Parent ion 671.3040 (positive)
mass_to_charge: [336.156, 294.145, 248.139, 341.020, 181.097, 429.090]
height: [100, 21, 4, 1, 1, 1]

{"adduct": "[2M+H]+", "formula": "C16H21N3O5", "precursor_ion": "C32H43N6O10+", "fragments": "336.156 C16H22N3O5+, 294.145 C14H20N3O4+, 248.139 C13H18N3O2+", "smiles": "CC(=O)N(CC(=O)O)CC1CN(C(=O)c2cncc(C)c2)CCO1", "instrument": "Bruker timsTOF Pro 2", "collision_energy": "40 eV", "ccs": "236.2"}
